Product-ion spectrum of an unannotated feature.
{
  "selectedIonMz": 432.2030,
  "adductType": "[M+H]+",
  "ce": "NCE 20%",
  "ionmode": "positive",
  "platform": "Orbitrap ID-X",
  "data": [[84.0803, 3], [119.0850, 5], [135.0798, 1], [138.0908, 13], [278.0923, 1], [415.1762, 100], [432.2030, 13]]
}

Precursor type [M+H]+; M(neutral) = 432.2030 - 1.0073 = 431.1957 Da.
Exam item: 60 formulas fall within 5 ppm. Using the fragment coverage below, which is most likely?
C24H25N5O3 0.0 ppm, 100%
C19H26ClN9O +1.9 ppm, 100%
C18H31Cl2N7O -2.3 ppm, 100%
Fragment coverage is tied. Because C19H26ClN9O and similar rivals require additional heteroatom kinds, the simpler C24H25N5O3 is chosen (0.0 ppm; RDBE 15).
Fragment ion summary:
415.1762 C24H23N4O3+, loss of ammonia (H3N)
138.0908 C8H12NO+, loss of C16H14N4O2
Which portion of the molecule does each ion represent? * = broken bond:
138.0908 *C1CCCN(C(=O)C=C)C1
Output: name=Btk inhibitor 2; formula=C24H25N5O3; smiles=C=CC(=O)N1CCCC(n2nc(-c3ccc(Oc4ccccc4)cc3)c(C(N)=O)c2N)C1
